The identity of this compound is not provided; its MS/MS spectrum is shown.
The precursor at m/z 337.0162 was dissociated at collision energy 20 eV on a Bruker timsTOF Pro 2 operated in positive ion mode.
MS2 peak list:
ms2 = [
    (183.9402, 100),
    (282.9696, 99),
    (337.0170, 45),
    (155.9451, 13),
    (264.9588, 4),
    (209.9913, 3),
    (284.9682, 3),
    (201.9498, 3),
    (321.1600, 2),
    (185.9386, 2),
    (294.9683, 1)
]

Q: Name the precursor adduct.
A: [M+H]+
Q: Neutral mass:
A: 336.0085
Q: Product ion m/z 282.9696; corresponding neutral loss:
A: C4H6
Q: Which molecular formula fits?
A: C12H12BrF3N2O
Q: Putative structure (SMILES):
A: O=C(c1ncccc1Br)N(CC1CC1)CC(F)(F)F
